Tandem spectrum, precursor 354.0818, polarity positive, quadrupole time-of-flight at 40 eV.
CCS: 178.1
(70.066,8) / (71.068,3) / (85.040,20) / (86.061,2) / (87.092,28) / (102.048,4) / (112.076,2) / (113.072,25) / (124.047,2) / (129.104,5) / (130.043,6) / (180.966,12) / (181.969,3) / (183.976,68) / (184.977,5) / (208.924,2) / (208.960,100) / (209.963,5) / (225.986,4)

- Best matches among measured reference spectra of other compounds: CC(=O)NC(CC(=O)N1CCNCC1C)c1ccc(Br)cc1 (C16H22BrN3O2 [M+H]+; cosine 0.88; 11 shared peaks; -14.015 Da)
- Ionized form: [M+H]+
- Which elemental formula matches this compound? C15H20BrN3O2
- Fragmentation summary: 208.960 C9H6BrO+, 183.976 C7H7BrN+, 113.072 C5H9N2O+, 87.092 C4H11N2+, 85.040 C3H5N2O+
- Lost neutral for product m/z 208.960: C6H15N3O
- Structural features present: amide, primary amine, benzene ring, pyrrolidine, aryl bromide
- Proposed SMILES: C1(N)CCN(C(=O)CC(NC(C)=O)c2ccc(Br)cc2)C1
